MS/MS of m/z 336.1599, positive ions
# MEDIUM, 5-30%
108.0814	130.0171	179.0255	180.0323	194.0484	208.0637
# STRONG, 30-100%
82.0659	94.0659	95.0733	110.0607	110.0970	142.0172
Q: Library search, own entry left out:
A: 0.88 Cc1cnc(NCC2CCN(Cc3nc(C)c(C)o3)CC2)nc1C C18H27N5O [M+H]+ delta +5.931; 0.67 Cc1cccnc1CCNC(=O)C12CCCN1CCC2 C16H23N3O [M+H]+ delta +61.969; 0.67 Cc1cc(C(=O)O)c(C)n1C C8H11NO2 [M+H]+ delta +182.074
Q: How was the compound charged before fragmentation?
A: [M+H]+
Q: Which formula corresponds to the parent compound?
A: C16H22ClN5O
Q: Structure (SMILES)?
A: Cc1nc(CN2CCC(CNc3ncc(Cl)cn3)CC2)oc1C
Q: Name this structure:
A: 5-chloro-N-({1-[(4,5-dimethyl-1,3-oxazol-2-yl)methyl]piperidin-4-yl}methyl)pyrimidin-2-amine
Q: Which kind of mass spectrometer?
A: Bruker timsTOF Pro 2
Q: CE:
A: 60 eV
